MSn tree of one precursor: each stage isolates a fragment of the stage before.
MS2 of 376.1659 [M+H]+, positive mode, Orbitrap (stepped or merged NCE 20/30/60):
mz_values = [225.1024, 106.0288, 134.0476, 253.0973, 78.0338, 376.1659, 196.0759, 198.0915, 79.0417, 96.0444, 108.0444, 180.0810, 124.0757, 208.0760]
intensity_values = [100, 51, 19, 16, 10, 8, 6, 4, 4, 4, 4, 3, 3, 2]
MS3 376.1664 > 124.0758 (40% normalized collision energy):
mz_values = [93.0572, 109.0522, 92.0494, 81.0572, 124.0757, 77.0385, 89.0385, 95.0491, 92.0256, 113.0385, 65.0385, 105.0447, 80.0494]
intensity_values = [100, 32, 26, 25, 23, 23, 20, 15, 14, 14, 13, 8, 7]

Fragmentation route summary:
C22H22N3O3+ -(C15H12N2O2)-> C7H10NO+
1. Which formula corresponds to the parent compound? C22H21N3O3
2. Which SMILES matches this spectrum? c1ccccc1CC(NC(=O)c1cccnc1)C(=O)Nc1ccc(OC)cc1
